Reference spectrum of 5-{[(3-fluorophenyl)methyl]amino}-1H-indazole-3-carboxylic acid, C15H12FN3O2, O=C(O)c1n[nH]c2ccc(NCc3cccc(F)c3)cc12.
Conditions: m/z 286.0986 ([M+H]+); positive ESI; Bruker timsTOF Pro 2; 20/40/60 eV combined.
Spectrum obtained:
* 83.029:15
* 103.042:2 (C7H5N+)
* 105.045:8
* 106.052:2
* 109.045:100 (C7H6F+)
* 132.056:8 (C7H6N3+)
* 133.063:8
* 160.051:33
* 177.054:11 (C8H7N3O2+)
* 268.088:9 (C15H11FN3O+)
* 286.099:5 (C15H13FN3O2+)
Ion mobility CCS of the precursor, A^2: 168.8
